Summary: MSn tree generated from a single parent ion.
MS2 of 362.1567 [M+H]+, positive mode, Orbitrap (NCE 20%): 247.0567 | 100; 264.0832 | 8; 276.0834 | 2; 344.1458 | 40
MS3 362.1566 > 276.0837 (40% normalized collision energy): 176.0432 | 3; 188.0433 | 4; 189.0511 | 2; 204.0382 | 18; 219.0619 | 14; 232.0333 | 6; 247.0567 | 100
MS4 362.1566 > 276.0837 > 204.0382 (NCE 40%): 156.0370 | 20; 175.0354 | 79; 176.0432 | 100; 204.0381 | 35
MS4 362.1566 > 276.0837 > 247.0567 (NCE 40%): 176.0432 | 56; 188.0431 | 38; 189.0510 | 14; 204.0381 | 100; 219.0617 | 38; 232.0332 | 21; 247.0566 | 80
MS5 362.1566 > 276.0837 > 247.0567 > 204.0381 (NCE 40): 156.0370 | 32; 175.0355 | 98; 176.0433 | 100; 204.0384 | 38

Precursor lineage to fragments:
C20H22F2NO3+ -(C5H10O)-> C15H12F2NO2+ -(C3H6NO)-> C12H6F2O+
C20H22F2NO3+ -(C5H10O)-> C15H12F2NO2+ -(CH3N)-> C14H9F2O2+ -(C2H3O)-> C12H6F2O+
{"formula": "C20H21F2NO3", "smiles": "COc1ccc(-c2ccc(C(=O)NCCC3(O)CCC3)c(F)c2)c(F)c1"}
